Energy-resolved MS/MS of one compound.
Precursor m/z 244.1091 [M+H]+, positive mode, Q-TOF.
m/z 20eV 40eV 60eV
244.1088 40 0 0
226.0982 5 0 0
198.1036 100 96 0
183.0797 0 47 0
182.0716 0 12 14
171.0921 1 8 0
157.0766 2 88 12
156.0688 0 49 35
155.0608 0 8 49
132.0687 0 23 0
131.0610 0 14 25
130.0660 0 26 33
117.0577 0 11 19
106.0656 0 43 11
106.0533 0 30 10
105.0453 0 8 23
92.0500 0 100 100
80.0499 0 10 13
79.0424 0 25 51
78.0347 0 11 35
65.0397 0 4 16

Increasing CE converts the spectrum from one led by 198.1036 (C12H12N3+) to one led by 92.0500 (C6H6N+).
Fragments	198.1036 C12H12N3+, 182.0716 C11H8N3+, 132.0687 C8H8N2+, 131.0610 C8H7N2+, 106.0656 C7H8N+, 106.0533 C6H6N2+, 105.0453 C6H5N2+, 92.0500 C6H6N+
Formula	C13H13N3O2
Smiles	CN(Cc1ccccn1)c1cccc(C(=O)O)n1
